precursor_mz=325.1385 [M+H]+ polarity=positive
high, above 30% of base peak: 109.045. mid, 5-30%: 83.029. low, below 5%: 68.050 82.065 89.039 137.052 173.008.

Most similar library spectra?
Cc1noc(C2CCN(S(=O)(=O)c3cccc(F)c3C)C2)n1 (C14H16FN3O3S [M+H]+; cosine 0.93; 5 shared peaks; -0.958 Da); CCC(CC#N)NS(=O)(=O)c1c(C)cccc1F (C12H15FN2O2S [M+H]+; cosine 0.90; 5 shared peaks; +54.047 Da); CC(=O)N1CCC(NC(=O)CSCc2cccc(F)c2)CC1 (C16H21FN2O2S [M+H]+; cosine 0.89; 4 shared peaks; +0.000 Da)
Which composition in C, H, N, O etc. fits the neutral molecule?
C16H21FN2O2S
Major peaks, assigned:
109.045 C7H6F+
What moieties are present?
tertiary amine, sulfonamide, benzene ring, piperidine, aryl fluoride
Propose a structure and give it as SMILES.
Cc1cc(F)cc(S(=O)(=O)N2CCC(N3CC=CC3)CC2)c1
MS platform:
Bruker timsTOF Pro 2
CE:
60 eV
CCS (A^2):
172.2
